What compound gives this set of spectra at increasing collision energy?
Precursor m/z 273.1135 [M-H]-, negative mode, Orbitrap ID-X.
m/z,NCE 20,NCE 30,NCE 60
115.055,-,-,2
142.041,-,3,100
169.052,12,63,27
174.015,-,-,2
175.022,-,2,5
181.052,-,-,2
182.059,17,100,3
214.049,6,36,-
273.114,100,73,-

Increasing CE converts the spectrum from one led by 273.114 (C17H13N4-) to one led by 142.041 (C8H4N3-).
formula: C17H14N4
smiles: c1ccccc1CCNc1ncnc2ccc(C#N)cc12
name: Senexin A
